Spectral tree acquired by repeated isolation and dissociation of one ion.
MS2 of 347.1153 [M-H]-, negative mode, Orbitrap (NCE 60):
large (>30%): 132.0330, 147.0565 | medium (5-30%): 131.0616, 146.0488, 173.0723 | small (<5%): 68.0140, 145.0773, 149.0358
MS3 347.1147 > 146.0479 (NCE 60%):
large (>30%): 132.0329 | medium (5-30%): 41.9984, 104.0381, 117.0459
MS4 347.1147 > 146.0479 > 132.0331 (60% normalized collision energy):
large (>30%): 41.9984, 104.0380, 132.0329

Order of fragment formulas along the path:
C19H15N4O3- -(C11H9N2O2)-> C8H6N2O- -(CH2)-> C7H4N2O-
- What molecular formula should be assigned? C19H16N4O3
- Identify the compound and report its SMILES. Cc1ccc(NC(=O)c2ccc3[nH]c(=O)n(C)c3c2)cc1-c1ncco1
